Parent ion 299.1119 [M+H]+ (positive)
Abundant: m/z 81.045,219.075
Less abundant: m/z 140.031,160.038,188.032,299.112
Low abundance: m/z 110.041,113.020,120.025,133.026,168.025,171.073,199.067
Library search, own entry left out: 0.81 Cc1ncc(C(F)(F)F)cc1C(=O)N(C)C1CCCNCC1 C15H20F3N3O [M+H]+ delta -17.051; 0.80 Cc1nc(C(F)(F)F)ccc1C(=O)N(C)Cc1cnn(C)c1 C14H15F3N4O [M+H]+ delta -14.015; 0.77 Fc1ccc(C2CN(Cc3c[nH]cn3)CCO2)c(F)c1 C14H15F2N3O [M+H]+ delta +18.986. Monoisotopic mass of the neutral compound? 298.1041. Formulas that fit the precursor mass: C13H13F3N4O (+1.6 ppm), C10H14F4N4O2 (-2.2 ppm), C12H18ClF3N2O (-4.5 ppm), C16H12F2N4 (+5.4 ppm); 39 CHNOPSFCl formulas within 10 ppm. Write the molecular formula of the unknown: C13H13F3N4O. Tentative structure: Cc1nc(C(F)(F)F)ccc1C(=O)N(C)Cc1c[nH]cn1. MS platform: Bruker timsTOF Pro 2. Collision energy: 20/40/60 eV combined. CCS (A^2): 172.1.
